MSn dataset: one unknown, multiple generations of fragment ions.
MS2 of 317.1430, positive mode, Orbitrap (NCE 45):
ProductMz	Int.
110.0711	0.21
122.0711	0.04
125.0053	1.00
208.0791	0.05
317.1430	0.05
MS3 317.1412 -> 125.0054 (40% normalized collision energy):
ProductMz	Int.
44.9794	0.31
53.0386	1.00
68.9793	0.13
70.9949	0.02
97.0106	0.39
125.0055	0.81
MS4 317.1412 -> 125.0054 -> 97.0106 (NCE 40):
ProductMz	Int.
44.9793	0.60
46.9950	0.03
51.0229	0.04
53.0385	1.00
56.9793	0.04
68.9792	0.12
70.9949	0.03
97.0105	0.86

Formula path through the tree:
C16H21N4OS+ -(C10H16N4)-> C6H5OS+ -(CO)-> C5H5S+
{"adduct": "[M+H]+", "formula": "C16H20N4OS", "smiles": "Cc1cc(NC2CCN(C(=O)c3cc(C)cs3)CC2)ncn1"}
